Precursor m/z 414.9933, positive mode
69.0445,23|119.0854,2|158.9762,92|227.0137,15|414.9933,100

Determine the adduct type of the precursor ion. [M+H]+. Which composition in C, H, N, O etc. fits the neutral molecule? C18H14Cl4N2O. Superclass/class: Benzene and substituted derivatives / Benzylethers. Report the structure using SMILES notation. C(OC(Cn1ccnc1)c1ccc(Cl)cc1Cl)c1c(Cl)cccc1Cl. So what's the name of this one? Isoconazole. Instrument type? Orbitrap ID-X. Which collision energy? 20% (normalized).
